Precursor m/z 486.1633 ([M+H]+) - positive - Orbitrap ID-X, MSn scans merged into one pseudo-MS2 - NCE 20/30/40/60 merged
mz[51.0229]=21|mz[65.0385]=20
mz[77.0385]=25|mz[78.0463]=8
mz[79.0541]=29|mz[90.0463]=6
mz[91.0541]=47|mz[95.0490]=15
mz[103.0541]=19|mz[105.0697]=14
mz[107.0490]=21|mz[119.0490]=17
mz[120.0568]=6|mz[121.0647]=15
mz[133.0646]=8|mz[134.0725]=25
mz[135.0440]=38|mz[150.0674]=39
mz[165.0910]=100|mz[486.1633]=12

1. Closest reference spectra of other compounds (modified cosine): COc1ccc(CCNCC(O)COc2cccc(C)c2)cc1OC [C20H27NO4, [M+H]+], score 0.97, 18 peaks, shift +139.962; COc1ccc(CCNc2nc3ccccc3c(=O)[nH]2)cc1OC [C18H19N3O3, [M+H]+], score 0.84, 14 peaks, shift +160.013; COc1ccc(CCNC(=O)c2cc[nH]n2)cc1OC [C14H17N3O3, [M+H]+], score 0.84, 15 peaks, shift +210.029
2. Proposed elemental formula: C25H22F3N3O4
3. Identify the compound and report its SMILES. COc1ccc(CCn2c(=O)c3ncccc3n(Cc3cccc(C(F)(F)F)c3)c2=O)cc1OC
